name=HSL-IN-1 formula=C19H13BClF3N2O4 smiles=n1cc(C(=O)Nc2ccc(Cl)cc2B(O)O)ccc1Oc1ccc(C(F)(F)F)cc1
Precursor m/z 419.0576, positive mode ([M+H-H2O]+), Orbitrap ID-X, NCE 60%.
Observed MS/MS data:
+++ (> 30 %): 129.0101	172.0369	173.0171	220.0334	238.0476 [C12H7F3NO+]	248.0283. ++ (5–30 %): 139.0058	145.0260 [C7H4F3+]	173.0326	185.0645	204.0212	210.0526 [C11H7F3N+]	232.0337	257.0285 [C12H7BClN2O2+]	266.0426 [C13H7F3NO2+]	419.0580 [C19H12BClF3N2O3+].
